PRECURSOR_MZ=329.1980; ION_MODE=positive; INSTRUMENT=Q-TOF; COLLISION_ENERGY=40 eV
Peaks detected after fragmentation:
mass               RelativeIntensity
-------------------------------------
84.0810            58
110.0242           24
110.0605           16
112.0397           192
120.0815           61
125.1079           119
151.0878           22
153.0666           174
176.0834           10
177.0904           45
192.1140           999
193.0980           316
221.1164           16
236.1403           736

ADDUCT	[M+H]+
FORMULA	C18H24N4O2
GROUPS	amide, aniline nitrogen, benzene ring, pyrimidine
SMILES	Cc1nc(C(C)(C)C)[nH]c(=O)c1C(=O)NCCNc1ccccc1
